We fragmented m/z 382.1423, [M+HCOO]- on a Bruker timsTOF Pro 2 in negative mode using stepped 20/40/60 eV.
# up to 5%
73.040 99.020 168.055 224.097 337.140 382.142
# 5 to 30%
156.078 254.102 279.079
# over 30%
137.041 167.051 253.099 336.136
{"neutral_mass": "337.1438", "precursor_ion": "C17H21FN3O6-", "fragments": "336.136 C16H19FN3O4-; 279.079 C13H12FN2O4-; 253.099 C12H14FN2O3-; 167.051 C9H8FO2-; 156.078 C6H10N3O2-; 137.041 C8H6FO-; 99.020 C3H3N2O2-; 73.040 C2H5N2O-", "neutral_losses": "CH2O2 (formic acid from the adduct) to 336.136", "formula": "C16H20FN3O4", "rdbe": "8", "groups": "amide, urea, benzene ring, aryl fluoride", "smiles": "O=C(CNC(=O)NC1CC1)NCCc1cc(F)cc2c1OCOC2"}
